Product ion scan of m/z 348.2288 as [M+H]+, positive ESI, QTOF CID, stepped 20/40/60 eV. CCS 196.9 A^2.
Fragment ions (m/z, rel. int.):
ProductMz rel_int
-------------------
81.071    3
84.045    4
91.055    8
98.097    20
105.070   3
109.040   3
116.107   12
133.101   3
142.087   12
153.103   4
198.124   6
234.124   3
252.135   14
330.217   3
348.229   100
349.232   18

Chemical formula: C19H29N3O3. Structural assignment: CC1CN(C(=O)Cc2noc(C3CC3C3CCCCC3)n2)CC(C)O1.
